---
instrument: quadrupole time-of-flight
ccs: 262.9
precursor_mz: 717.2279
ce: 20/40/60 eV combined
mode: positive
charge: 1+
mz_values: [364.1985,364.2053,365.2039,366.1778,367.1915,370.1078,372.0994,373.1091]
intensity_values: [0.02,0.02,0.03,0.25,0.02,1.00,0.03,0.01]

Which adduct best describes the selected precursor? [2M+Na]+. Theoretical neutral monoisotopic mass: 347.1191. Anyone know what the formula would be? C18H21NO4S.
